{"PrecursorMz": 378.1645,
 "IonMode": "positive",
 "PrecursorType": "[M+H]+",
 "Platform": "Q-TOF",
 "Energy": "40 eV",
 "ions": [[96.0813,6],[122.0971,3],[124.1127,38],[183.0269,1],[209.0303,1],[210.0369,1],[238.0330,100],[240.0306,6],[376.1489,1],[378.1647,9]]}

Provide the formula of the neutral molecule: C22H23N3OS. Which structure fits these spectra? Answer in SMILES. N#Cc1ccccc1Sc1ccccc1C(=O)NC1CCN2CCCCC12.
